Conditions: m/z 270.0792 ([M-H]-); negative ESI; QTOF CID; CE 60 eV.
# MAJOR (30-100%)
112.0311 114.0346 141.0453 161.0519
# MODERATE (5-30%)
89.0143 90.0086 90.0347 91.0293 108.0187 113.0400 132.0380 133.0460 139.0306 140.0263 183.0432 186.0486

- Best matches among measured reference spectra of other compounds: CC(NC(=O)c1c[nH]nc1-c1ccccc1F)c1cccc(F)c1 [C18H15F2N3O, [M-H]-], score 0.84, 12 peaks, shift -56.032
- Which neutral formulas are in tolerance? C13H10FN5O (-1.7 ppm), C8H13N7O2S (+4.9 ppm), C13H13N5S (-9.9 ppm); 23 CHNOPSFCl formulas within 10 ppm
- What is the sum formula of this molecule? C13H10FN5O
- Putative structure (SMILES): c1(-c2ccccc2F)n[nH]cc1C(=O)Nc1cn[nH]c1
